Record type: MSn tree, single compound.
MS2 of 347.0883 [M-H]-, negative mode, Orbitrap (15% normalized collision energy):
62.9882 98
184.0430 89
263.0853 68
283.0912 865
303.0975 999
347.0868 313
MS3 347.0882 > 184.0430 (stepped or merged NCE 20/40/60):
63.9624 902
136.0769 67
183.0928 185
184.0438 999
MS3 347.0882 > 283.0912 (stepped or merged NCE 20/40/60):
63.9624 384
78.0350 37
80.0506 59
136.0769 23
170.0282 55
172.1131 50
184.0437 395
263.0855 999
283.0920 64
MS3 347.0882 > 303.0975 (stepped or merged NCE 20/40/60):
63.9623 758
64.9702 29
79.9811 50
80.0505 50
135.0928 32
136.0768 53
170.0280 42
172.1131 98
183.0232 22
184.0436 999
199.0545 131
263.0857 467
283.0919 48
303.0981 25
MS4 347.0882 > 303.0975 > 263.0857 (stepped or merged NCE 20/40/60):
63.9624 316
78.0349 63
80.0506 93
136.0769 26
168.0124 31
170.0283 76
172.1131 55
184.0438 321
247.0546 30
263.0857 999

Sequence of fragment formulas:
C14H17F2N2O4S- -(CHFO2)-> C13H16FN2O2S-
C14H17F2N2O4S- -(CO2)-> C13H17F2N2O2S- -(F2H2)-> C13H15N2O2S-
Q: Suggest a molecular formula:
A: C14H18F2N2O4S
Q: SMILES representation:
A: CN(C)c1cccc(S(=O)(=O)N2CCC(F)(F)C(C(=O)O)C2)c1
